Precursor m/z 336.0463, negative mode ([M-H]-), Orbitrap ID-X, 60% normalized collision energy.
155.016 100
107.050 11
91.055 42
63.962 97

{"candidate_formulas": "C14H18ClF2NS2 (-0.4 ppm), C8H20ClN3O5S2 (+0.8 ppm), C16H16ClNO3S (-1.1 ppm), C13H17ClFNO4S (-4.5 ppm); 48 CHNOPSFCl formulas within 5 ppm", "formula": "C16H16ClNO3S", "fragments": "91.055 C7H7-, 63.962 O2S-", "smiles": "Cc1ccc(S(=O)(=O)CCC(=O)Nc2ccc(Cl)cc2)cc1"}
